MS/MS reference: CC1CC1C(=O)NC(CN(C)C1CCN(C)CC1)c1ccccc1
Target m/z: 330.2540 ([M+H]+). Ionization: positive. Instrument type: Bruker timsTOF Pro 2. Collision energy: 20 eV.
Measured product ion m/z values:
(82.065,3) "C5H8N+", (98.097,54) "C6H12N+", (114.092,31) "C6H12NO+", (129.139,6) "C7H17N2+", (202.123,26) "C13H16NO+", (330.254,100) "C20H32N3O+"
